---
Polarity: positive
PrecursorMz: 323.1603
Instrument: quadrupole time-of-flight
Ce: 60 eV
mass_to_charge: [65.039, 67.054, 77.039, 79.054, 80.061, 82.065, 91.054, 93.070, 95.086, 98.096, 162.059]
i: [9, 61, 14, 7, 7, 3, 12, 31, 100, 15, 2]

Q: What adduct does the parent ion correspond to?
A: [M+H]+
Q: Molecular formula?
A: C14H24F2N2O2S
Q: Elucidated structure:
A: O=S(=O)(C(F)F)N1CCC(CNC2CCC3CC2C3)CC1
